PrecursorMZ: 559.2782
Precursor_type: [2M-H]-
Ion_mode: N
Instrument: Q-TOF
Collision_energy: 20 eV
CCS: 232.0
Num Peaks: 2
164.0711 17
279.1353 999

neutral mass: 280.1423
formula: C14H20N2O4
name: 2-{N-cyclopropyl-2-[(3,5-dimethyl-1,2-oxazol-4-yl)methyl]propanamido}acetic acid
smiles: Cc1noc(C)c1CC(C)C(=O)N(CC(=O)O)C1CC1
